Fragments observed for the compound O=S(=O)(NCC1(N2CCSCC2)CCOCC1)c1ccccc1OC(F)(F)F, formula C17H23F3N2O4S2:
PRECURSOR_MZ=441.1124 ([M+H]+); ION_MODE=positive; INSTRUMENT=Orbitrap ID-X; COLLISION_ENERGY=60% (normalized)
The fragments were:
224.9827,"0.21";158.9908,"0.05";158.0173,"0.05";123.0350,"0.14";113.0832,"0.05" (C6H11NO+);112.0554,"0.08";111.0238,"0.08";104.0525,"1.00" (C4H10NS+);97.0645,"0.39" (C6H9O+);94.0648,"0.04" (C6H8N+);84.0805,"0.14" (C5H10N+);83.0726,"0.05" (C5H9N+);82.0648,"0.33" (C5H8N+);79.0540,"0.05" (C6H7+);76.0213,"0.25" (C2H6NS+);69.0696,"0.11" (C5H9+);68.0492,"0.06" (C4H6N+);67.0540,"0.14" (C5H7+);67.0414,"0.05" (C4H5N+);44.0494,"0.07" (C2H6N+)
